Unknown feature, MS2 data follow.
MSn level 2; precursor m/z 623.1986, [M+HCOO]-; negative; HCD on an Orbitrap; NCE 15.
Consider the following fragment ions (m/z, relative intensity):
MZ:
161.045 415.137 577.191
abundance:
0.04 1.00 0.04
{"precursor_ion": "C29H35O15-", "formula": "C28H34O13", "rdbe": "12", "name": "8-Hydroxypinoresinol-acetat", "smiles": "COc1cc(C2OCC3(OC(C)=O)C(c4ccc(OC5OC(CO)C(O)C(O)C5O)c(OC)c4)OCC23)ccc1O"}
